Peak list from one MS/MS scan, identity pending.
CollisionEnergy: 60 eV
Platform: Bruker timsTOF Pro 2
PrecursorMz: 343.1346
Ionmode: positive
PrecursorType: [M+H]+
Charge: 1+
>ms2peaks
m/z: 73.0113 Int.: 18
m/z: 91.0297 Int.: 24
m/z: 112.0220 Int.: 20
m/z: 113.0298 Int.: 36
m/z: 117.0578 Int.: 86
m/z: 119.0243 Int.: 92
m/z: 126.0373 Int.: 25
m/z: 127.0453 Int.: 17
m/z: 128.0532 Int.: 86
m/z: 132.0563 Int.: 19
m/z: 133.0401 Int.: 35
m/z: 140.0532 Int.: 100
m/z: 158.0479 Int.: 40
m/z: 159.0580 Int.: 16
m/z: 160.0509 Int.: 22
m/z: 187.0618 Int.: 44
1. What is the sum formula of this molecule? C16H18N6OS
2. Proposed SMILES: Cc1csc(C(C)CNC(=O)Nc2ccc(-n3cccn3)nc2)n1
3. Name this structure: 3-[2-(4-methyl-1,3-thiazol-2-yl)propyl]-1-[6-(1H-pyrazol-1-yl)pyridin-3-yl]urea
